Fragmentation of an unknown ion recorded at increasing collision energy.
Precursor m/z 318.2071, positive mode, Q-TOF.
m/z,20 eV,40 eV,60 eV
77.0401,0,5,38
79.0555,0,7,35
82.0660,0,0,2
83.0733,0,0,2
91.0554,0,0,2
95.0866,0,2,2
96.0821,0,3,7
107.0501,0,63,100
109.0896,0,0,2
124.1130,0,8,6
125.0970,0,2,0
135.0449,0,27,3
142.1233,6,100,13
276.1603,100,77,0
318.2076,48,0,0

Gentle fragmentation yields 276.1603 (C16H22NO3+) as the main ion, while stronger fragmentation makes 107.0501 (C7H7O+) the main ion.
Ion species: [M+H]+. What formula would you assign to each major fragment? 276.1603 C16H22NO3+, 142.1233 C8H16NO+, 135.0449 C8H7O2+, 107.0501 C7H7O+, 79.0555 C6H7+, 77.0401 C6H5+. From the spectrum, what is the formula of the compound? C19H27NO3. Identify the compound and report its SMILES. CC(C)Oc1ccccc1CC(=O)N1CCC2(CCCOC2)C1.
